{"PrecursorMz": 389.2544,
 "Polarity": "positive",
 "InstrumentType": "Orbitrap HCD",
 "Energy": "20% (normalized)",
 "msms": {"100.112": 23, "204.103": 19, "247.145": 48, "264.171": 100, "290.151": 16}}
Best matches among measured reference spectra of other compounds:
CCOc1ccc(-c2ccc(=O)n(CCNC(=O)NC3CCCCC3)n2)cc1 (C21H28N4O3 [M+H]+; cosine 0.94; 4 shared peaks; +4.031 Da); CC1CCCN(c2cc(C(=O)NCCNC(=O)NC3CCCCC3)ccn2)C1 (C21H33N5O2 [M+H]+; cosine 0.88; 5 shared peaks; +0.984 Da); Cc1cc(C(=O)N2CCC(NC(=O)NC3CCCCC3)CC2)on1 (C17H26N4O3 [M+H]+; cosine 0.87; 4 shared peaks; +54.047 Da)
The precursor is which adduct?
[M+H]+
Formula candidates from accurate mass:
C11H30F2N10O3 (+0.2 ppm), C21H32N4O3 (-0.8 ppm), C16H32F4N4O2 (+2.5 ppm), C20H36O7 (+2.6 ppm); 17 CHNOPSFCl formulas within 5 ppm
So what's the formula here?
C21H32N4O3
Main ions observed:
290.151 C15H20N3O3+, 264.171 C14H22N3O2+, 247.145 C14H19N2O2+, 204.103 C12H14NO2+, 100.112 C6H14N+
Elucidated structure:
CC(C)(C)C(=O)Nc1ccc(C(=O)NCCNC(=O)NC2CCCCC2)cc1
Name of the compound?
N-(2-(3-cyclohexylureido)ethyl)-4-pivalamidobenzamide
